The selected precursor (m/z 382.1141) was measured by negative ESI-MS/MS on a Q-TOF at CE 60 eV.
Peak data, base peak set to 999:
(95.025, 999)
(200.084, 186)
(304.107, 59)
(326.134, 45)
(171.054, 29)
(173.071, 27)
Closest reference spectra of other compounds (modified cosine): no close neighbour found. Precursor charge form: [M+Cl]-. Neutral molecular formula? C18H19F2N3O2. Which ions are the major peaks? 326.134 C18H17FN3O2-, 95.025 C4H3N2O-. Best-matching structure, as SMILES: O=C(Nc1cccc(Cn2cccnc2=O)c1)C1CCCC(F)(F)C1. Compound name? 3,3-difluoro-N-{3-[(2-oxo-1,2-dihydropyrimidin-1-yl)methyl]phenyl}cyclohexane-1-carboxamide.
